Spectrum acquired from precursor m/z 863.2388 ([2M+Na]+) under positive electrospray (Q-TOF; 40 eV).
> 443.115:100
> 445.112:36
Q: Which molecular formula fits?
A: C24H21ClN2O3
